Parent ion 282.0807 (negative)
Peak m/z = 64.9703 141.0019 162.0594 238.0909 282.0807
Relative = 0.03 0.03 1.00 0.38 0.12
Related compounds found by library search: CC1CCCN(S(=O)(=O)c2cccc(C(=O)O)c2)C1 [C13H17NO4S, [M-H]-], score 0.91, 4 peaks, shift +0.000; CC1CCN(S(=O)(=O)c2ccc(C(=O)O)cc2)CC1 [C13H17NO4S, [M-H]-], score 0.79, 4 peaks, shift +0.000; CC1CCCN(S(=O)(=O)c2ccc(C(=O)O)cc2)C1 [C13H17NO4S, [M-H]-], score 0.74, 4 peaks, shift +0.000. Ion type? [M-H]-. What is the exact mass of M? 283.0878. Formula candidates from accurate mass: C13H17NO4S (+0.5 ppm), C16H14ClN3 (+1.2 ppm), C10H18FNO5S (-3.5 ppm), C7H18N5O3PS (+4.2 ppm), C10H15F2NO6 (+4.4 ppm); 14 CHNOPSFCl formulas within 5 ppm. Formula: C13H17NO4S. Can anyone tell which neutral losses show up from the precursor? CO2 (carbon dioxide) to 238.0909. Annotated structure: O=C(O)c1cccc(S(=O)(=O)N2CCCCCC2)c1. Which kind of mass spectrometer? Orbitrap ID-X. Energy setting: NCE 30%.
